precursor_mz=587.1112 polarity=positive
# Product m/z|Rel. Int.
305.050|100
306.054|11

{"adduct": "[2M+Na]+", "formula": "C11H14N4OS2", "instrument": "Bruker timsTOF Pro 2", "collision_energy": "20 eV", "ccs": "229.1"}
